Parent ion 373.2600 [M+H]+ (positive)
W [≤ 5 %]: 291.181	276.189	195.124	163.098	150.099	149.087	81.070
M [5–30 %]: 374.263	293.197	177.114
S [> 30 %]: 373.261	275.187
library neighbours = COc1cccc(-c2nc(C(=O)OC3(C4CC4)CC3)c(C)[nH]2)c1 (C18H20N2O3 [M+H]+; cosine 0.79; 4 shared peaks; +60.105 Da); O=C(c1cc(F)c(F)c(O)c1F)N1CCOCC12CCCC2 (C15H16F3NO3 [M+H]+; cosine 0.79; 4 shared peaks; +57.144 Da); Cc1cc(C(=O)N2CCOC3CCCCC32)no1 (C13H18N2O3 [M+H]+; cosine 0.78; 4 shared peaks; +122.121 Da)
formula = C21H32N4O2
smiles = Cc1c(N2CCOC3(CCCC3)C2)ncnc1N1CCOC2(CCCC2)C1
name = 9-(5-methyl-6-{6-oxa-9-azaspiro[4.5]decan-9-yl}pyrimidin-4-yl)-6-oxa-9-azaspiro[4.5]decane
instrument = Bruker timsTOF Pro 2
collision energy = stepped 20/40/60 eV
ccs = 195.3
